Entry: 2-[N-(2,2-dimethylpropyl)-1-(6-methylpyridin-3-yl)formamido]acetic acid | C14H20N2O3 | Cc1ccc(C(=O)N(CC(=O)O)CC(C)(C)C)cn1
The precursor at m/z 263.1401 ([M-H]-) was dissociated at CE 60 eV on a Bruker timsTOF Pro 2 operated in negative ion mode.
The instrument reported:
large [above 30% of base peak]: 92.051 [C6H6N-]. medium [5-30%]: 116.050, 131.061 [C8H7N2-], 146.048 [C8H6N2O-], 159.058 [C9H7N2O-]. small [below 5%]: 118.028 [C7H4NO-], 145.039 [C8H5N2O-].
Ion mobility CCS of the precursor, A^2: 167.6
